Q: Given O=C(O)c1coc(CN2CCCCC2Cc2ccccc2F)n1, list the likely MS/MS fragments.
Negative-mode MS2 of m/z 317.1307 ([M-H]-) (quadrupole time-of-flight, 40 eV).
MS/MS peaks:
(96.033,14%) / (97.042,21%) / (109.045,32%) / (116.047,2%) / (116.052,4%) / (133.040,2%) / (163.088,100%) / (273.144,3%)
